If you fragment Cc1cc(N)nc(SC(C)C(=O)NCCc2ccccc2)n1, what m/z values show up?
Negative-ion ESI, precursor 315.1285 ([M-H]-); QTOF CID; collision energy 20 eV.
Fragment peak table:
                  m/e    Relative intensity
              315.129                  0.60
              281.141                  0.04
              233.076                  0.04
              227.130                  1.00
              211.066                  0.20
              168.060                  0.06
              140.029                  0.14
              135.068                  0.05
              124.052                  0.11
              123.068                  0.29
               86.991                  0.13
CCS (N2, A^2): 173.2
